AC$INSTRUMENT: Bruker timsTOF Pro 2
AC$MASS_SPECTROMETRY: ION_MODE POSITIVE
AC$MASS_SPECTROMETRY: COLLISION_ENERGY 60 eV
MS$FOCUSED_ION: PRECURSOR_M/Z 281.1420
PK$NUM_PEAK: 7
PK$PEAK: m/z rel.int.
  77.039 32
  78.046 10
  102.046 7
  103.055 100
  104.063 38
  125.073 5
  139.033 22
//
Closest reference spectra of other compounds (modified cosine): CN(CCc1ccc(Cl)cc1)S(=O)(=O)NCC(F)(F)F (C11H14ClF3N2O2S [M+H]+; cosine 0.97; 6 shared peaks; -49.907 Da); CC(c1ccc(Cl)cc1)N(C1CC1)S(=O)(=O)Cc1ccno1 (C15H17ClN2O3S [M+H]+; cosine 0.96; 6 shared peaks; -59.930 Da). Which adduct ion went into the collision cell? [M+H]+. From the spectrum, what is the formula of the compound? C15H21ClN2O. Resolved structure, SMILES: CCC(N)C(=O)N(C1CC1)C(C)c1ccc(Cl)cc1.
